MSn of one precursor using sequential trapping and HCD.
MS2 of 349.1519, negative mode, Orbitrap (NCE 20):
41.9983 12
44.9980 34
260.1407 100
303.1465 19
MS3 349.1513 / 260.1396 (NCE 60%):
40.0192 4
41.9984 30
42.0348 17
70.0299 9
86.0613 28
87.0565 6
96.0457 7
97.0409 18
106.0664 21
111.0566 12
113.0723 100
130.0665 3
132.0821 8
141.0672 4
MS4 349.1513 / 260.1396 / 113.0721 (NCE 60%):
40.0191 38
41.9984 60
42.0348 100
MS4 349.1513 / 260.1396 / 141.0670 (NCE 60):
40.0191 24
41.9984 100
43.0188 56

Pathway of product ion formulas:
C16H21N4O5-, minus C2H3NO3 gives C14H18N3O2-, minus C9H9NO gives C5H9N2O-
C16H21N4O5-, minus C2H3NO3 gives C14H18N3O2-, minus C8H9N gives C6H9N2O2-
Question: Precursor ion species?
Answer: [M+HCOO]-
Question: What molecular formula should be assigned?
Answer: C15H20N4O3
Question: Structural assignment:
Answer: Cc1ccc(N2CCC(NC(=O)C(C)NC(N)=O)C2=O)cc1
